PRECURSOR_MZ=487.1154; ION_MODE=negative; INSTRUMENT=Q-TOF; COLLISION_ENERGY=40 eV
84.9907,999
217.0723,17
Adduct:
[M+HCOO]-
Which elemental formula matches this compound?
C20H21F3N2O4S
Which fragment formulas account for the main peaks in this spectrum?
84.9907 CF3O-
Candidate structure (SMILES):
O=C(CCc1ccccc1OC(F)(F)F)N(Cc1cccnc1)C1CCS(=O)(=O)C1
